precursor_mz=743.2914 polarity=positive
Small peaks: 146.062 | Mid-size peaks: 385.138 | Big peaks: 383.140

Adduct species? [2M+Na]+
What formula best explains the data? C19H24N2O3S
Determine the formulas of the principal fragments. 383.140 C19H24N2NaO3S+
Detected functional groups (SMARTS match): methoxy; nitrile; sulfonamide; benzene ring
Enter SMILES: C123CCC(CC1N(Cc1ccc(C#N)cc1OC)S(=O)(=O)C2)C3(C)C
Instrument: Bruker timsTOF Pro 2
Which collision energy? 60 eV
CCS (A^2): 259.6
